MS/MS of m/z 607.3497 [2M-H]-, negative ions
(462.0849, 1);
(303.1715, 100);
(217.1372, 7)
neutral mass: 304.1787
formula: C17H24N2O3
rdbe: 7
smiles: CC(C)N1CCC(N(C)C(=O)Cc2cccc(C(=O)O)c2)C1
instrument: Bruker timsTOF Pro 2
collision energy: 40 eV
ccs: 244.2
